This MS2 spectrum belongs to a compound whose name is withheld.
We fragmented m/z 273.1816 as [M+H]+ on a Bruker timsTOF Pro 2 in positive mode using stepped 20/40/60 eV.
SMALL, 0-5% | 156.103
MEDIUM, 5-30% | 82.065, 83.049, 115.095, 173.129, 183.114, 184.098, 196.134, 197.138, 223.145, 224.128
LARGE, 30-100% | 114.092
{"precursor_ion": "C13H25N2O4+", "formula": "C13H24N2O4", "rdbe": "3", "groups": "amide, alcohol, methoxy, pyrrolidine", "smiles": "CNC(=O)C1(COC)CCCN1C(=O)CC(C)(C)O", "name": "1-(3-hydroxy-3-methylbutanoyl)-2-(methoxymethyl)-N-methylpyrrolidine-2-carboxamide"}
